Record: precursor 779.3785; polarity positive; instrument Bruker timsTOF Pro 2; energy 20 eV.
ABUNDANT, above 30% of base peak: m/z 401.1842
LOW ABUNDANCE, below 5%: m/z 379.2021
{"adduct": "[2M+Na]+", "formula": "C23H26N2O3", "precursor_ion": "C46H52N4NaO6+", "fragments": "401.1842 C23H26N2NaO3+", "rdbe": "12"}
